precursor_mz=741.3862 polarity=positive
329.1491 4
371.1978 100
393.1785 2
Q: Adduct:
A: [2M+H]+
Q: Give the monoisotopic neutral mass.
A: 370.1893
Q: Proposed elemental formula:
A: C21H26N2O4
Q: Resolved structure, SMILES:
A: CCNC(=O)c1ccc(C)c(NC(=O)c2ccc(OC)cc2OC(C)C)c1
Q: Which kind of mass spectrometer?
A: Bruker timsTOF Pro 2
Q: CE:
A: 20 eV
Q: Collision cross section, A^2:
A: 266.9
